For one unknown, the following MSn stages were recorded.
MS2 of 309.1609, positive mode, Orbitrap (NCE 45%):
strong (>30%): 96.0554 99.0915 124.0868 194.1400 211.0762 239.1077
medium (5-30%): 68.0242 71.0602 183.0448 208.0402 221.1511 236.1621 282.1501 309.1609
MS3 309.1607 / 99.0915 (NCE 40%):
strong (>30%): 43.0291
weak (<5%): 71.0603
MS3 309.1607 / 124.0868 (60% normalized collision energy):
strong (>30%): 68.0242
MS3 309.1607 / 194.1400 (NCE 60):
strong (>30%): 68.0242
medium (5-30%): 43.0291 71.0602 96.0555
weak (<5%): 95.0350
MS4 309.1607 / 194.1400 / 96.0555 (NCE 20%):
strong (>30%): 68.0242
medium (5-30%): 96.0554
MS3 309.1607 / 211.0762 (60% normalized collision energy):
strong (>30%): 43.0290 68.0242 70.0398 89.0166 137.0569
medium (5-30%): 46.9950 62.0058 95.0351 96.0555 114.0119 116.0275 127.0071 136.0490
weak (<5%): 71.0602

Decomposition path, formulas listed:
C12H21N8S+, minus C3H5N3S gives C9H16N5+
Adduct: [M+H]+
Formula: C12H20N8S
Smiles: C(C)Nc1nc(N(CC)CC)nc(-n2cnc(SC)n2)n1
Name: N2,N2,N4-TRIETHYL-6-[3-(METHYLSULFANYL)-1H-1,2,4-TRIAZOL-1-YL]-1,3,5-TRIAZINE-2,4-DIAMINE
